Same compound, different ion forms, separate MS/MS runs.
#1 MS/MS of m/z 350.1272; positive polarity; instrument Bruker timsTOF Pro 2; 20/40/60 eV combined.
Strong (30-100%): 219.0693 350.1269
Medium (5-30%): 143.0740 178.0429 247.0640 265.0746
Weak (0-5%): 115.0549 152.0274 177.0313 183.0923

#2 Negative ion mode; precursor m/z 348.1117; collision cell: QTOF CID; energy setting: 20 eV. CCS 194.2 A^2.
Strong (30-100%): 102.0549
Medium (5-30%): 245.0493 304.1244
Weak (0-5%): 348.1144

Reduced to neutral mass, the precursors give 349.1199 from 350.1272 as [M+H]+; 349.1190 from 348.1117 as [M-H]-.
formula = C17H20ClN3O3
fragments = from the [M+H]+ precursor, 247.0640 C13H12ClN2O+, 219.0693 C12H12ClN2+, 183.0923 C12H11N2+
smiles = CCN(CC(=O)O)C(=O)Cc1c(C)nn(-c2ccc(Cl)cc2)c1C
